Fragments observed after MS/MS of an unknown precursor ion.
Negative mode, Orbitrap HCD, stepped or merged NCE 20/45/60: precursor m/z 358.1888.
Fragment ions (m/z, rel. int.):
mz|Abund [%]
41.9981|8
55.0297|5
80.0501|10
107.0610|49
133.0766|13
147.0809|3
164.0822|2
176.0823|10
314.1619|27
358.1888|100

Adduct [M-H]- -> M = 358.1888 + 1.0073 = 359.1961 Da
Formula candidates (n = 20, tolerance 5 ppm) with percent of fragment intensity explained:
C18H25N5O3 +0.9 ppm, 100%
C15H26FN5O4 -2.2 ppm, 100%
C13H26ClN9O +3.3 ppm, 100%
C16H30N3O4P -3.7 ppm, 100%
C12H26N9O2P +3.8 ppm, 100%
Fragment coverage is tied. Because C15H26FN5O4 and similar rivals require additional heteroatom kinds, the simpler C18H25N5O3 is chosen (+0.9 ppm; RDBE 9).
Annotated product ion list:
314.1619 C16H20N5O2-, loss of C2H4O
176.0823 C9H10N3O-, loss of C9H14N2O2
133.0766 C8H9N2-, loss of C10H15N3O3
107.0610 C6H7N2-, loss of C12H17N3O3
80.0501 C5H6N-, loss of C13H18N4O3
These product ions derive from C1CN(C(=O)c2n[nH]c3c2CC(C)OC3C)CCC1(C)c1nc(C)no1, molecular formula C18H25N5O3.
Record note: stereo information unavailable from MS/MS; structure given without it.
